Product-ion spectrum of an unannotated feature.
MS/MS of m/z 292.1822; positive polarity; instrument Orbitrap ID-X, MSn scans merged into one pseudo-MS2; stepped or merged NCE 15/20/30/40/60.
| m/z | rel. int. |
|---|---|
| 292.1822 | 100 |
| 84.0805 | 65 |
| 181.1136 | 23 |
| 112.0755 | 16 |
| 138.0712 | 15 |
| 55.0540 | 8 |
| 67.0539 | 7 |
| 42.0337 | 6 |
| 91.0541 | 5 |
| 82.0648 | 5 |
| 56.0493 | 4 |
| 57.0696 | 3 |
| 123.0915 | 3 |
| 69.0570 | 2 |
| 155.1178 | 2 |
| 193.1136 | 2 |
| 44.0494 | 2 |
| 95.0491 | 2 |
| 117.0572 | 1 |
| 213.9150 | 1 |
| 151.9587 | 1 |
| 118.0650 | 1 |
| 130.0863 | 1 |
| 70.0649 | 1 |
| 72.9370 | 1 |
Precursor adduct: [M+H]+. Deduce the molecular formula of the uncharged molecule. C16H22FN3O. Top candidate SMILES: CC1(C(=O)N2CCN(c3ccccc3F)CC2)CCNC1.
